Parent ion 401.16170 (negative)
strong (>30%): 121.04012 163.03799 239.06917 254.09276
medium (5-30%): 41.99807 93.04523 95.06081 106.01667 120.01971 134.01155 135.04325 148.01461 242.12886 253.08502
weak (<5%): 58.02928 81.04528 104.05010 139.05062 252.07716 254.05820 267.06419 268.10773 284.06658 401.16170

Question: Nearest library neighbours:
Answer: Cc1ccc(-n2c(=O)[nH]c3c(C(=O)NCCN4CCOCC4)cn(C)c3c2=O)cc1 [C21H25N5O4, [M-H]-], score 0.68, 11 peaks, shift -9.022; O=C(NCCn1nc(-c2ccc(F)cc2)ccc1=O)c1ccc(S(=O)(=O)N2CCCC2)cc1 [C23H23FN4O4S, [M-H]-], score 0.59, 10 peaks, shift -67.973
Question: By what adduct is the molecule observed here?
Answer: [M-H]-
Question: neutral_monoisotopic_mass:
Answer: 402.1692
Question: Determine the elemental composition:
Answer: C23H22N4O3
Question: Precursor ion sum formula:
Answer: C23H21N4O3-
Question: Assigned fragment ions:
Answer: 267.06419 C14H9N3O3-; 254.09276 C14H12N3O2-; 163.03799 C7H5N3O2-; 135.04325 C6H5N3O-; 41.99807 CNO-
Question: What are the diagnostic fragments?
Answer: 41.99807 = cyanate
Question: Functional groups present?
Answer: amide; benzene ring; pyrimidine
Question: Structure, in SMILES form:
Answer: CC(NC(=O)c1cn(C)c2c(=O)n(Cc3ccccc3)c(=O)[nH]c12)c1ccccc1
Question: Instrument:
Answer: Orbitrap ID-X
Question: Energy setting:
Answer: NCE 60%
